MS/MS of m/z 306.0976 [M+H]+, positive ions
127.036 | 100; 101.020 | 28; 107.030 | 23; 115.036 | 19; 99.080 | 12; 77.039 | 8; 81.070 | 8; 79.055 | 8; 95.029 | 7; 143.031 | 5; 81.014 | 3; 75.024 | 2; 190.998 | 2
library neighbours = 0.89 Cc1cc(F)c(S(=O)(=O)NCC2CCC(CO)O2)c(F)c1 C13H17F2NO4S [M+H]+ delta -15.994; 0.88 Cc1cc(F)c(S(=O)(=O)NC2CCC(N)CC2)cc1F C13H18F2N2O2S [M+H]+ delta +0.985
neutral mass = 305.0897
candidate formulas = C13H17F2NO3S (+2.0 ppm), C16H11N5O2 (-3.1 ppm), C7H20ClN5O4S (-7.0 ppm); 47 CHNOPSFCl formulas within 10 ppm
formula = C13H17F2NO3S
fragments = 127.036 C7H5F2+; 115.036 C6H5F2+; 107.030 C7H4F+
smiles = Cc1cc(F)c(S(=O)(=O)NCC2CCOCC2)cc1F
name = 2,5-difluoro-4-methyl-N-[(oxan-4-yl)methyl]benzene-1-sulfonamide
instrument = Bruker timsTOF Pro 2
collision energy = 60 eV
ccs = 162.1
